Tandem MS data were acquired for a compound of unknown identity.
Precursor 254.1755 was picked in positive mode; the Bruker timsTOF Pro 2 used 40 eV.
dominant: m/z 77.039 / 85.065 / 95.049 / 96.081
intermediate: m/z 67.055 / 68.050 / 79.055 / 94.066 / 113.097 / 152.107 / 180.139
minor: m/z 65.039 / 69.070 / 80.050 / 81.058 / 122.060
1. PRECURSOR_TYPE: [M+H]+
2. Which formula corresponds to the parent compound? C14H23NO3
3. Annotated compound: 5-(1-ethoxycyclopentanecarbonyl)-5-azaspiro[2.4]heptan-7-ol
4. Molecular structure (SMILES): C(=O)(N1CC(O)C2(CC2)C1)C1(OCC)CCCC1
